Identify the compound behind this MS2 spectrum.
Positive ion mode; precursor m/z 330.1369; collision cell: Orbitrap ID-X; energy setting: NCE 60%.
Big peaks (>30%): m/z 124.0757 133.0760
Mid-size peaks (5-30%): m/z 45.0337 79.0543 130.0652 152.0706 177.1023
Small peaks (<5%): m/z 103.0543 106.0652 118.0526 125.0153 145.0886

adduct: [M+H]+
neutral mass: 329.1295
fragments: 177.1023 C10H13N2O+; 145.0886 C10H11N+; 133.0760 C8H9N2+; 130.0652 C9H8N+; 79.0543 C6H7+
diagnostic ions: 125.0153 = chlorobenzyl
formula: C18H20ClN3O
smiles: CCc1ccnc(C(=O)N2CCNC(c3ccc(Cl)cc3)C2)c1
